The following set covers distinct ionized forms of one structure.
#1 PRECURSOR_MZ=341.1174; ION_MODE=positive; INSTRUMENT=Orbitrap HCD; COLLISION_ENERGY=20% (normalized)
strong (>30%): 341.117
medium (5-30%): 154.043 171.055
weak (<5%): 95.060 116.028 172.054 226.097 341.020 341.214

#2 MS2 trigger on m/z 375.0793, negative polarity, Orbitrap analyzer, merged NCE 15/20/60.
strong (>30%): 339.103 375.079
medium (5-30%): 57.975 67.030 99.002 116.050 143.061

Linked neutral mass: 340.1101 from 341.1174 as [M+H]+, 340.1099 from 375.0793 as [M+Cl]-
Question: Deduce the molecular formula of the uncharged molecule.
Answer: C16H16N6OS
Question: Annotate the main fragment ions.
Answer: from the [M+Cl]- precursor, 339.103 C16H15N6OS-; 143.061 C9H7N2-; 99.002 C3H3N2S-; 67.030 C3H3N2-
Question: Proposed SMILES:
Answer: Cc1nnc(N2CC(NC(=O)c3cccc(-n4cccn4)c3)C2)s1
